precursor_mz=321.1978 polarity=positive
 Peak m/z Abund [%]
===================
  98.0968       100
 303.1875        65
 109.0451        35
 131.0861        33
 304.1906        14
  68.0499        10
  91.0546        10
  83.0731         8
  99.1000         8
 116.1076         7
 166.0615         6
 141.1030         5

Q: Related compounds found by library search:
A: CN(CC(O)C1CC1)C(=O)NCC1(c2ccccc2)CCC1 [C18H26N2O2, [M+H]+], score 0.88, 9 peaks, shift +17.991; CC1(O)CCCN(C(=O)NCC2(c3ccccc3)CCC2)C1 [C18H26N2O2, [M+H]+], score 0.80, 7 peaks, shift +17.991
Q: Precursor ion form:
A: [M+H]+
Q: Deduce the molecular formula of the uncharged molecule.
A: C18H25FN2O2
Q: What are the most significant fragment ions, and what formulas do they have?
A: 303.1875 C18H24FN2O+, 109.0451 C7H6F+, 98.0968 C6H12N+
Q: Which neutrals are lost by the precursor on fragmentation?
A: H2O (water) to 303.1875
Q: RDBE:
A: 7
Q: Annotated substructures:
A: alcohol, urea, benzene ring, aryl fluoride
Q: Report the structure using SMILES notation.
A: CN(CC(O)C1CC1)C(=O)NCC1(c2ccc(F)cc2)CCC1
Q: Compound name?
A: 3-(2-cyclopropyl-2-hydroxyethyl)-1-{[1-(4-fluorophenyl)cyclobutyl]methyl}-3-methylurea
Q: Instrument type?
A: Bruker timsTOF Pro 2
Q: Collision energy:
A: stepped 20/40/60 eV
Q: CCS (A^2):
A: 173.9
